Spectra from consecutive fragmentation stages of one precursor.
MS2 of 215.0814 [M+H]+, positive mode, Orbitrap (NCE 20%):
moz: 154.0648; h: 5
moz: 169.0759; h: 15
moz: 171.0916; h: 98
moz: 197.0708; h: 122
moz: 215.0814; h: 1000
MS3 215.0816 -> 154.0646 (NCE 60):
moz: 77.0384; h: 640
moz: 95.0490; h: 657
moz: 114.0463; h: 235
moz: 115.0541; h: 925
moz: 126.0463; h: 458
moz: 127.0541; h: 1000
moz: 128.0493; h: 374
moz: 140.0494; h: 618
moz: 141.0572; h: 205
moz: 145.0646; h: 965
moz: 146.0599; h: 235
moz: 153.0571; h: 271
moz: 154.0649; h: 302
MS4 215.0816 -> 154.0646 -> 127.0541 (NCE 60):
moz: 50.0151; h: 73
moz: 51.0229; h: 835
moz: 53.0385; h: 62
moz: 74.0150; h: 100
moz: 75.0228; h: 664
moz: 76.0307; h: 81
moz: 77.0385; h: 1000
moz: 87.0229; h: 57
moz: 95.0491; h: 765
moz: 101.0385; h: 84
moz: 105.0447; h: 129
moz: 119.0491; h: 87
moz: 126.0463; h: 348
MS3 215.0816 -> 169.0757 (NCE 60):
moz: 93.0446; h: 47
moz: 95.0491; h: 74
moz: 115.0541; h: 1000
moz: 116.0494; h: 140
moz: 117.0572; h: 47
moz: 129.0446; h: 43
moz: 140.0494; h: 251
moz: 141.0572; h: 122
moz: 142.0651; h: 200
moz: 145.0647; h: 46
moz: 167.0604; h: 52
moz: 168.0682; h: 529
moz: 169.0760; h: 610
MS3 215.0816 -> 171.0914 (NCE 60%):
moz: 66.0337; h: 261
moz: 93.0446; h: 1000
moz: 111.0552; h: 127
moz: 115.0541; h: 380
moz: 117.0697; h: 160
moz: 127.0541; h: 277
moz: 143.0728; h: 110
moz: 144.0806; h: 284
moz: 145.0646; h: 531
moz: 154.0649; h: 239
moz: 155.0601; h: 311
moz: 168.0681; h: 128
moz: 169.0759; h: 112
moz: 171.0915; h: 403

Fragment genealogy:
C12H11N2O2+ -(CH3NO2)-> C11H8N+ -(CHN)-> C10H7+
C12H11N2O2+ -(CH2O2)-> C11H9N2+
C12H11N2O2+ -(CO2)-> C11H11N2+
{"formula": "C12H10N2O2", "smiles": "Nc1c(C(=O)O)ccnc1-c1ccccc1"}
